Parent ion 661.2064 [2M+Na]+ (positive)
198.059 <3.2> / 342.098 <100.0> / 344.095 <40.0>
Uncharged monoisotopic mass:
319.1088
Formula:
C16H18ClN3O2
Formula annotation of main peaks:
342.098 C16H18ClN3NaO2+
Instrument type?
Bruker timsTOF Pro 2
CE:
stepped 20/40/60 eV
CCS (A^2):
250.8
